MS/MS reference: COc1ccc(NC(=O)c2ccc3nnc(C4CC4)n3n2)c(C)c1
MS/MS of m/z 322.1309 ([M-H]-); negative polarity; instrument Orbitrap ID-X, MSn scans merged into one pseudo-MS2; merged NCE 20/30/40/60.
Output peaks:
<mz>159.0674 89.0145 64.0191 78.0223 132.0564 322.1295 90.0223</mz>
<h>100 17 7 4 4 3 3</h>
